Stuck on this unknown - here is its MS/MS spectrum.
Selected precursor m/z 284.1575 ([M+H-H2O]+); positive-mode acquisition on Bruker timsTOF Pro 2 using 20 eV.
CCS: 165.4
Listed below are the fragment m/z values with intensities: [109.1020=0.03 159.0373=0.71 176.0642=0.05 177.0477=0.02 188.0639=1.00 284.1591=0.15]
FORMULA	C14H21F2N3O2
GROUPS	amide; alcohol; pyrazole
SMILES	C1(C)(C)CCCC1(O)CNC(=O)c1cc(C)n(C(F)F)n1
